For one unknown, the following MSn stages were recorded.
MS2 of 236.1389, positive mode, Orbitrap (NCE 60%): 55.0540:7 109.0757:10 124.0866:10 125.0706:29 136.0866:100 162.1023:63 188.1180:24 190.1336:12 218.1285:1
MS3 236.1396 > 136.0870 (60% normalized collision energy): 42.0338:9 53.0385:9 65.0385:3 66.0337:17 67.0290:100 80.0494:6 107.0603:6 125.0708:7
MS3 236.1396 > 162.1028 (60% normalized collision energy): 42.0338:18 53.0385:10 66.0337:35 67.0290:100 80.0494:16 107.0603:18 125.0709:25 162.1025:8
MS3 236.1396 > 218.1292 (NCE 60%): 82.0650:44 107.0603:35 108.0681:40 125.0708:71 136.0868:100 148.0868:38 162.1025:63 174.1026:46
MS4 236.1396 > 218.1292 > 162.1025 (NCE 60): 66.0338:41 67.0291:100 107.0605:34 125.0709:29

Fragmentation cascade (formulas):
C12H18N3O2+ -(C5H8O2)-> C7H10N3+
C12H18N3O2+ -(C3H6O2)-> C9H12N3+
C12H18N3O2+ -(H2O)-> C12H16N3O+ -(C3H4O)-> C9H12N3+
ADDUCT	[M+H]+
FORMULA	C12H17N3O2
SMILES	Cc1cc(C)nc(N2CCC(C(=O)O)CC2)n1
